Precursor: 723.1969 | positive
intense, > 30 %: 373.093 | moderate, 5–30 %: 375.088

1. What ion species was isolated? [2M+Na]+
2. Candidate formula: C17H19ClN2O4
3. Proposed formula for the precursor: C34H38Cl2N4NaO8+
4. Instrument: Bruker timsTOF Pro 2
5. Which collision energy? 20 eV
6. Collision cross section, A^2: 243.2
